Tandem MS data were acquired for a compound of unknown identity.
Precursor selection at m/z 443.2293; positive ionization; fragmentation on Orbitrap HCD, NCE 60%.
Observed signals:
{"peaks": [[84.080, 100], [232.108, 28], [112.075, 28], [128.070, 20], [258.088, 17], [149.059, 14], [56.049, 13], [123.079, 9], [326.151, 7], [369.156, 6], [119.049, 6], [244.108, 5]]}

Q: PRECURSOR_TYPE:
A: [M+H]+
Q: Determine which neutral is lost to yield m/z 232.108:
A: C11H17NO3
Q: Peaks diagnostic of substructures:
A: 84.080 = tetrahydropyridinium (piperidine type)
Q: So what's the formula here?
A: C23H30N4O5
Q: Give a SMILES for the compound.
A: CC(C)(C)OC(=O)N1CCCC(C(=O)Nc2cnn(CC3COc4ccccc4O3)c2)C1
